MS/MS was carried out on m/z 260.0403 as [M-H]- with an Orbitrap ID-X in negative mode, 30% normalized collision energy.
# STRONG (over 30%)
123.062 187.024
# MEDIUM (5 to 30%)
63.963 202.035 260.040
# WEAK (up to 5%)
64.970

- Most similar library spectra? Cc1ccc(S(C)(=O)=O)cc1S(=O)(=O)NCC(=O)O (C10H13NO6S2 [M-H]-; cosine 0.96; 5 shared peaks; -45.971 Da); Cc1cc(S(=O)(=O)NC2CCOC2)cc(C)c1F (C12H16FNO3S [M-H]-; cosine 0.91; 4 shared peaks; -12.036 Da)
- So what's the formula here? C10H12FNO4S
- Major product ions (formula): 202.035 C8H9FNO2S-, 187.024 C8H8FO2S-, 123.062 C8H8F-, 63.963 O2S-
- Give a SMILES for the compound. Cc1cc(F)cc(C)c1S(=O)(=O)NCC(=O)O
